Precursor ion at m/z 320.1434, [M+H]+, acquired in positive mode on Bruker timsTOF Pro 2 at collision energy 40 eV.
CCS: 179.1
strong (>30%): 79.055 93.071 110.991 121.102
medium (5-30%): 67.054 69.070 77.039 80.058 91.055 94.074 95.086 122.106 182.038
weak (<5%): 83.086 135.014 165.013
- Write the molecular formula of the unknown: C16H21N3O2S
- What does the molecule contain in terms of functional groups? amide; thiophene
- Connectivity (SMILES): O=C(CCC1CCCCC1)NCc1noc(-c2cccs2)n1
